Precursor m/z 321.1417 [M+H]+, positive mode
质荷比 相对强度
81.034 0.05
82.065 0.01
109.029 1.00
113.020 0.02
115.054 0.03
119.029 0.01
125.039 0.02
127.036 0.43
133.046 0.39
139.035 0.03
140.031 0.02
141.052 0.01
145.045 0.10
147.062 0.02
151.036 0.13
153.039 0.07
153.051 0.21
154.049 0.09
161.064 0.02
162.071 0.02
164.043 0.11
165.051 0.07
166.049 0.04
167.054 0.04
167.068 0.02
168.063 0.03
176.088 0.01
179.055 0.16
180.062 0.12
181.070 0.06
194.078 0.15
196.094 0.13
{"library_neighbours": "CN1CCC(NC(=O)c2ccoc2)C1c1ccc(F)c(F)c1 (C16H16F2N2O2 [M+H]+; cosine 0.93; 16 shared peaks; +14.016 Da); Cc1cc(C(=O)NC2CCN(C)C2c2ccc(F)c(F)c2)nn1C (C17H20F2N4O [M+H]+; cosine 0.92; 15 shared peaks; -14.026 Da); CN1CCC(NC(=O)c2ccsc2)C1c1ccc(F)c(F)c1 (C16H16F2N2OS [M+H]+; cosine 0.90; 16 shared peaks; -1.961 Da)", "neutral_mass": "320.1336", "candidate_formulas": "C20H20N2S (-0.9 ppm), C17H18F2N2O2 (+2.5 ppm), C7H16F4N8O2 (+3.7 ppm); 45 CHNOPSFCl formulas within 10 ppm", "formula": "C17H18F2N2O2", "fragments": "194.078 C11H10F2N+; 179.055 C10H7F2N+; 153.051 C9H7F2+; 127.036 C7H5F2+; 109.029 C6H5O2+", "smiles": "Cc1ccoc1C(=O)NC1CCN(C)C1c1ccc(F)c(F)c1", "name": "N-[2-(3,4-difluorophenyl)-1-methylpyrrolidin-3-yl]-3-methylfuran-2-carboxamide", "instrument": "Bruker timsTOF Pro 2", "collision_energy": "60 eV", "ccs": "175.5"}
